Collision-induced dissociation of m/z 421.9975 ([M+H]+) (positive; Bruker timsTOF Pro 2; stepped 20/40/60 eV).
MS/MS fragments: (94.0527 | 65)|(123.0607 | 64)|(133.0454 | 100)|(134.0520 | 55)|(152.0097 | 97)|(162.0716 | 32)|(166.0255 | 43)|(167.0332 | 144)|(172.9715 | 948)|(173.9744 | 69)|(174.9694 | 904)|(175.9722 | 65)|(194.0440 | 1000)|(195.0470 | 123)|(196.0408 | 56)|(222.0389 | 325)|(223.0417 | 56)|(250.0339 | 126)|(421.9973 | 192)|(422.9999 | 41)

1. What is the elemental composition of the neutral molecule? C17H13BrFN3O2S
2. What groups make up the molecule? amide, benzene ring, pyridine, thiazole, aryl fluoride, aryl bromide
3. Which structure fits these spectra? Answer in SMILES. Cc1sc(=O)n(CC(=O)Nc2ccncc2Br)c1-c1ccc(F)cc1
